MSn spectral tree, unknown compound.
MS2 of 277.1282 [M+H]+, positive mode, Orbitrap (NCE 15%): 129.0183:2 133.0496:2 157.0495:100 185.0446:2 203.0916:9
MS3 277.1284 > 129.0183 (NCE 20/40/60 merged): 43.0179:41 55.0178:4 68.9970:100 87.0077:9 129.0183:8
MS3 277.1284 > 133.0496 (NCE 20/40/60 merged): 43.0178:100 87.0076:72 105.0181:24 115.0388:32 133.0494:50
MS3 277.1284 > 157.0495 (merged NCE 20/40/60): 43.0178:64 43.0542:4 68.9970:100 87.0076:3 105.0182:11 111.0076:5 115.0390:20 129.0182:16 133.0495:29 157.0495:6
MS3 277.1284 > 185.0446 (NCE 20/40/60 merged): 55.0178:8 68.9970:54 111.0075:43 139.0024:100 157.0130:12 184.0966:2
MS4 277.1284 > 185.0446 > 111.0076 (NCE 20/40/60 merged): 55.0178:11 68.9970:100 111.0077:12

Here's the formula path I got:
C12H21O7+ -(C7H16O3)-> C5H5O4+
C12H21O7+ -(C7H12O3)-> C5H9O4+
C12H21O7+ -(C5H12O3)-> C7H9O4+
C12H21O7+ -(C4H12O2)-> C8H9O5+ -(C3H6O2)-> C5H3O3+
{"formula": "C12H20O7", "class": "Carboxylic acids and derivatives / Tricarboxylic acids and derivatives", "name": "Triethyl", "smiles": "CCOC(=O)CC(O)(CC(=O)OCC)C(=O)OCC"}
